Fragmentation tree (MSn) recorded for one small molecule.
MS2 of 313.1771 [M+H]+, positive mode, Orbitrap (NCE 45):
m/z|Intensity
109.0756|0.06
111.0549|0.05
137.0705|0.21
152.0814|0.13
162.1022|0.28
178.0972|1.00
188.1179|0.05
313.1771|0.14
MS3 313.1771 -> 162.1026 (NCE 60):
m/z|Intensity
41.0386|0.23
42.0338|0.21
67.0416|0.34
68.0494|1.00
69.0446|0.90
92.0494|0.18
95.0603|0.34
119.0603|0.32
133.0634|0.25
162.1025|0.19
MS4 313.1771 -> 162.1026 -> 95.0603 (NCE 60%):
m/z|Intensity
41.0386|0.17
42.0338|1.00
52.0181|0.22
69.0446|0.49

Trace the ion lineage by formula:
C16H21N6O+ -(C7H9N3O)-> C9H12N3+
Formula: C16H20N6O
Smiles: COc1cc(N2CCN(c3ccnc(C4CC4)n3)CC2)ncn1
